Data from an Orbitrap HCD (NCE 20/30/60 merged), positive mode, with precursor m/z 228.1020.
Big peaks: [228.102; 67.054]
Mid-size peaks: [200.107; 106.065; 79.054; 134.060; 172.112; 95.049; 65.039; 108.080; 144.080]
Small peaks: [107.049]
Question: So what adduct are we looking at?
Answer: [M+H-H2O]+
Question: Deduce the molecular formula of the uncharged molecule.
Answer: C14H15NO3
Question: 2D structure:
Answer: Cc1ccc(NC(=O)C2CC=CC2)cc1C(=O)O
